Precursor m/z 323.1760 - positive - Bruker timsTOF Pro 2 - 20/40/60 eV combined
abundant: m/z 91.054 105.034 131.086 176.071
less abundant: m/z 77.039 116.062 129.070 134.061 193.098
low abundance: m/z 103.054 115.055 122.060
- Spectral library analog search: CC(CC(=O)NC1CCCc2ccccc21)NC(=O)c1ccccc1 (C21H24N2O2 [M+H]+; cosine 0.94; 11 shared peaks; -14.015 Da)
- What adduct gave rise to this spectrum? [M+H]+
- Formula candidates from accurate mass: C20H22N2O2 (+1.8 ppm), C17H26ClF3 (+3.8 ppm), C10H23FN8OS (-3.8 ppm), C17H26N2O2S (-8.6 ppm); 27 CHNOPSFCl formulas within 10 ppm
- What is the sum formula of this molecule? C20H22N2O2
- Which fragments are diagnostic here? 105.034 = benzoyl, 91.054 = benzyl/tropylium, 77.039 = phenyl
- Functional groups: amide; benzene ring
- Candidate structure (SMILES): O=C(CCNC(=O)c1ccccc1)NC1CCCc2ccccc21
